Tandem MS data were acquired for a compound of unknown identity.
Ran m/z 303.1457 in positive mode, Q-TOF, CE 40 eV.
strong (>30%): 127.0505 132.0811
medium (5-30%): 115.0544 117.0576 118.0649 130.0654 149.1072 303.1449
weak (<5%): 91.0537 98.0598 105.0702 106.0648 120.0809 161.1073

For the [M+H]+ case the neutral comes to 303.1457 - 1.0073 = 302.1384 Da.
10 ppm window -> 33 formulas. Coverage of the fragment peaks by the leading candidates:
C15H18N4O3 +1.8 ppm, 100%
C12H19FN4O4 -2.0 ppm, 84%
C13H23N2O4P -3.7 ppm, 84%
C9H19N8O2P +5.2 ppm, 100%
Candidate C15H18N4O3 preferred (+1.8 ppm, RDBE 9); candidates such as C9H19N8O2P achieve the same coverage only with more heteroatom kinds.
Which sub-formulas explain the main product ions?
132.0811 C9H10N+, loss of C6H9N3O3
130.0654 C9H8N+, loss of C6H11N3O3
127.0505 C5H7N2O2+, loss of C10H12N2O
118.0649 C8H8N+, loss of C7H11N3O3
117.0576 C8H7N+, loss of C7H12N3O3
Pieces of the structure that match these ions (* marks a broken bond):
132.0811 *CCCC(*)c1cccnc1
130.0654 *CCCC(*)c1cccnc1
127.0505 *CN1CC(=O)N(C)C1=O
118.0649 *CCC(*)c1cccnc1
Final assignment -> 3-methyl-1-{2-oxo-2-[2-(pyridin-3-yl)pyrrolidin-1-yl]ethyl}imidazolidine-2,4-dione, C15H18N4O3, CN1C(=O)CN(CC(=O)N2CCCC2c2cccnc2)C1=O
